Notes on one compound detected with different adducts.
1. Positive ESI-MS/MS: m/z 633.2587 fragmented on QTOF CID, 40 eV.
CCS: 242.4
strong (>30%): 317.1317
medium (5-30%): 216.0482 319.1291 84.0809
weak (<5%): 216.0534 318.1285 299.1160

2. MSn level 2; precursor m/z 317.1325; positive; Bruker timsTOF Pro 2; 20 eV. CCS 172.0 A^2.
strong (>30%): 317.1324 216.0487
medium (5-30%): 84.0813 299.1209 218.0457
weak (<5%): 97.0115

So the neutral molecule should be 316.1257 from 633.2587 as [2M+H]+; 316.1252 from 317.1325 as [M+H]+.
Formula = C17H20N2O2S
Fragments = from the [2M+H]+ precursor, 317.1317 C17H21N2O2S+; 216.0482 C12H10NOS+; 84.0809 C5H10N+
Smiles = O=C(c1cccc(NCc2ccsc2)c1)N1CCCC(O)C1
